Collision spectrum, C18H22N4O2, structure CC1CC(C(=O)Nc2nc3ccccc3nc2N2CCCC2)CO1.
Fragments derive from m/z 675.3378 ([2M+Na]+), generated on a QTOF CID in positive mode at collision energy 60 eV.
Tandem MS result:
medium [5-30%]: 93.0712	111.0927	143.1184
strong [30-100%]: 349.1637 [C18H22N4NaO2+]
CCS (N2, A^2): 252.9
